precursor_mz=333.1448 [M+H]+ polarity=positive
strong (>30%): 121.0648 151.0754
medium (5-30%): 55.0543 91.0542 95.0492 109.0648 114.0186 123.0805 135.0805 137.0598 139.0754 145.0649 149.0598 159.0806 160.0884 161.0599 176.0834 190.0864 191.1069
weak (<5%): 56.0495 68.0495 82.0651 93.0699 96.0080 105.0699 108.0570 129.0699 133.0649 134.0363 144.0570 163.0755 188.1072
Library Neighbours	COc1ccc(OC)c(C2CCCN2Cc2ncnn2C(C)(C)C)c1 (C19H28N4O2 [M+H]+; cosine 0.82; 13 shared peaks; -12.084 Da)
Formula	C17H20N2O5
Diagnostic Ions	91.0542 = benzyl/tropylium
Smiles	COc1ccc(OC)c(C2CCCN2Cc2nc(C(=O)O)co2)c1
Instrument	Orbitrap ID-X
Collision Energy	NCE 60%
